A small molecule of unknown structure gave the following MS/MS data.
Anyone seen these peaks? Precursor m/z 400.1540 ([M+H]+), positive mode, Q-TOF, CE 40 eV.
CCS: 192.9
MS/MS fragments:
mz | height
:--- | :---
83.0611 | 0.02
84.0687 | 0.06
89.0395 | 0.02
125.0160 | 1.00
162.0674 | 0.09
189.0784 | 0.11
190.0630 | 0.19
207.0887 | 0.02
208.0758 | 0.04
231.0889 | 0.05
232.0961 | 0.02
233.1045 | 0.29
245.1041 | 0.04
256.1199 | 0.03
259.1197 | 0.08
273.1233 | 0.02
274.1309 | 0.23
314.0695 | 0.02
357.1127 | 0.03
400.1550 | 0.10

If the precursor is [M+H]+, then M = 400.1540 - 1.0073 = 399.1467 Da.
With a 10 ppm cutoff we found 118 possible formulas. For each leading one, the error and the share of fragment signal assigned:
C20H22ClN5O2 +1.3 ppm, 100%
C19H22N5O3P +1.7 ppm, 100%
C18H21N7O2S -2.6 ppm, 100%
Explained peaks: C20H22ClN5O2 ties C19H22N5O3P. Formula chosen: C20H22ClN5O2 (+1.3 ppm, RDBE 12).
The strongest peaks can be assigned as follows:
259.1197 C13H15N4O2+, loss of C7H8ClN
245.1041 C12H13N4O2+, loss of C8H10ClN
125.0160 C7H6Cl+, loss of C13H17N5O2; chlorobenzyl
84.0687 C4H8N2+, loss of C16H15ClN3O2
Which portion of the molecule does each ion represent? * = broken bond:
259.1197 *CCN(CC*)C(=O)c1cc(C)nc2c1c(=O)[nH]n2C
125.0160 *Cc1ccccc1Cl
84.0687 *N1CCN(*)CC1
With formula C20H22ClN5O2, the structure that explains the spectrum is Cc1cc(C(=O)N2CCN(Cc3ccccc3Cl)CC2)c2c(=O)[nH]n(C)c2n1.
